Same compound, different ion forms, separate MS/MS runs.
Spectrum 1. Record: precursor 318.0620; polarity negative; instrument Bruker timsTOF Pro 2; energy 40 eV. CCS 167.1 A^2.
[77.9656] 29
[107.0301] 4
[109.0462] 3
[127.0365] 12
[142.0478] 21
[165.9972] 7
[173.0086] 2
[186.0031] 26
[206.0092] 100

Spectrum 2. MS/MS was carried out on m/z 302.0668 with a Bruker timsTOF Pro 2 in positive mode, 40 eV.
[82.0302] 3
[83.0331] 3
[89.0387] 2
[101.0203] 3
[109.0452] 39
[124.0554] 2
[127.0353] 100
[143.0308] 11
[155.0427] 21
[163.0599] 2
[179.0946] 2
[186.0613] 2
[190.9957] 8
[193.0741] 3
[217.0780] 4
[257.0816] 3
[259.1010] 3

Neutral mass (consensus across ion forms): 319.0693 from 318.0620 as [M-H]-; 319.0701 from 302.0668 as [M+H-H2O]+
Q: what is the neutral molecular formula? C13H15F2NO4S. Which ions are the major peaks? from the [M+H-H2O]+ precursor, 127.0353 C7H5F2+, 109.0452 C7H6F+. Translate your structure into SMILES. S(=O)(=O)(NC1CCC(C(=O)O)C1)c1ccc(C)c(F)c1F.
